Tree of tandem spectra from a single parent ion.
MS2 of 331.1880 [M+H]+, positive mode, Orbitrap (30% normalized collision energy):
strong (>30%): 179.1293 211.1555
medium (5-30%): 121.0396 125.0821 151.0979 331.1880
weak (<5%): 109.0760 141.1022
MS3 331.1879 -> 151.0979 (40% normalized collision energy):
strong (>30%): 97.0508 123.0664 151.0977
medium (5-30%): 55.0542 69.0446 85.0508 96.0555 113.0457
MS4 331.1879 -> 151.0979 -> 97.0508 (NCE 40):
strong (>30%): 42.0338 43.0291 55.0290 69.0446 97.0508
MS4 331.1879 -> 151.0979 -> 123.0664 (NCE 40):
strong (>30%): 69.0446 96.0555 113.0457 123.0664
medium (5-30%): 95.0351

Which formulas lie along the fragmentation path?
C16H23N6O2+ -(C9H12N2O2)-> C7H11N4+ -(C4H6)-> C3H5N4+
C16H23N6O2+ -(C9H12N2O2)-> C7H11N4+ -(C2H4)-> C5H7N4+
FORMULA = C16H22N6O2
SMILES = CCn1c(C(=O)Nc2ccccn2)nnc1N1CCC(OC)CC1
